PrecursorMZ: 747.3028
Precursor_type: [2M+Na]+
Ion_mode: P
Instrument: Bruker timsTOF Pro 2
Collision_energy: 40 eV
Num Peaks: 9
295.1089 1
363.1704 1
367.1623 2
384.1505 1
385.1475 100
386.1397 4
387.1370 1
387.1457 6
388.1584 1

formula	C18H23FN4OS
